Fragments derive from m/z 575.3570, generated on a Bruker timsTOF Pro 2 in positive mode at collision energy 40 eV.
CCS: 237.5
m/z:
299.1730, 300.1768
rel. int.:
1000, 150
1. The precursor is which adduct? [2M+Na]+
2. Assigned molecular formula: C16H24N2O2
3. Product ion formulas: 299.1730 C16H24N2NaO2+
4. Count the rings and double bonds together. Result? 6
